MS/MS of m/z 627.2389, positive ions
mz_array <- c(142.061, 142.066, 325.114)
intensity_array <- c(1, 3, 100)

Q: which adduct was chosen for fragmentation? [2M+Na]+. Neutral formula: C14H17F3N2O2. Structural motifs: alcohol, urea, benzene ring, pyrrolidine, aryl fluoride. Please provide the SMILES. C1C(F)CN(C(=O)NC(C)c2ccc(F)cc2F)C1CO. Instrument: Bruker timsTOF Pro 2. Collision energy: 40 eV. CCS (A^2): 229.6.
